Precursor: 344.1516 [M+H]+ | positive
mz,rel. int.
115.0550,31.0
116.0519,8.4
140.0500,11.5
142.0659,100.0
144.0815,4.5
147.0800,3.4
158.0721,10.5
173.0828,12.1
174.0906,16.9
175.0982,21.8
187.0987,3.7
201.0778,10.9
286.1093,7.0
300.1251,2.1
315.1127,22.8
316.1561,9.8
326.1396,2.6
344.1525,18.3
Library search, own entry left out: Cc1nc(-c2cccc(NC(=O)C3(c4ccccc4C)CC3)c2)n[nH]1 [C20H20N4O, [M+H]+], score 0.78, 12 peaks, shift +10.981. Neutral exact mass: 343.1433. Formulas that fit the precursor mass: C17H26FNOS2 (+1.0 ppm), C20H17N5O (+3.0 ppm), C9H25N7O3S2 (-5.0 ppm), C19H21NO5 (+6.9 ppm); 47 CHNOPSFCl formulas within 10 ppm. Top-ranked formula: C20H17N5O. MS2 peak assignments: 315.1127 C18H13N5O+, 142.0659 C10H8N+, 115.0550 C9H7+. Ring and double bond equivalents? 15. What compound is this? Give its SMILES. Cc1nc(-c2cccc(NC(=O)C3(c4ccc(C#N)cc4)CC3)c2)n[nH]1. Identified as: 1-(4-cyanophenyl)-N-[3-(5-methyl-1H-1,2,4-triazol-3-yl)phenyl]cyclopropane-1-carboxamide. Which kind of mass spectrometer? Bruker timsTOF Pro 2. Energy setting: 40 eV. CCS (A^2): 195.8.
